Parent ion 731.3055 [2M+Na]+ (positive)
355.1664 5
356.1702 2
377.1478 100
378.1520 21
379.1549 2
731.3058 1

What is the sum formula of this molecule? C20H22N2O4. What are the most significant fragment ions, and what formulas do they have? 377.1478 C20H22N2NaO4+. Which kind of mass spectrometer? Bruker timsTOF Pro 2. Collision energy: 20/40/60 eV combined. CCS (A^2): 264.4.
